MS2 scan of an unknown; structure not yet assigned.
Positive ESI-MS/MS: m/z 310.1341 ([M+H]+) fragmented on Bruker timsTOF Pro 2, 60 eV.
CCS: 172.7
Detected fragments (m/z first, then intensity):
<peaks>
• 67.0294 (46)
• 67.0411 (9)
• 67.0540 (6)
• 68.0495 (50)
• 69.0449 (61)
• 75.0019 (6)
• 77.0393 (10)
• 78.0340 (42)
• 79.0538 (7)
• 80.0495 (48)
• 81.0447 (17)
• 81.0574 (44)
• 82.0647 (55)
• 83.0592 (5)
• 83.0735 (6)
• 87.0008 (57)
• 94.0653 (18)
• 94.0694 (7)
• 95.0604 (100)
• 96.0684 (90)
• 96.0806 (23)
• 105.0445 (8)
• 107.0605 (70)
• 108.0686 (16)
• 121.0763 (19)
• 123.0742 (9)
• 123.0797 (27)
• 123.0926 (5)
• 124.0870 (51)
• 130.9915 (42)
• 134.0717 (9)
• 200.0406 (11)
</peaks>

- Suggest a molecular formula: C13H19N5O2S
- In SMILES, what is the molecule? Cc1cc(C)nc(NS(=O)(=O)c2cn(CC(C)C)cn2)n1
- Assigned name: N-(4,6-dimethylpyrimidin-2-yl)-1-(2-methylpropyl)-1H-imidazole-4-sulfonamide
